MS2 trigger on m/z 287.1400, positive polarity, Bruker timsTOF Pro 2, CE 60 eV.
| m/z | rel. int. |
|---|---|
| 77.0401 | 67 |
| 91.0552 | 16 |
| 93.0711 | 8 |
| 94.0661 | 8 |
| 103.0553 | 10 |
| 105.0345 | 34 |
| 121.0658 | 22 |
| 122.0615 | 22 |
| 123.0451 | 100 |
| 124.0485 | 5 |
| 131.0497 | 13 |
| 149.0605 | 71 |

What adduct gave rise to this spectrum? [M+H]+. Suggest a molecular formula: C16H18N2O3. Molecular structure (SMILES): c1c(C)[nH]c(C(=O)NCc2ccc3c(c2)OCCO3)c1C.
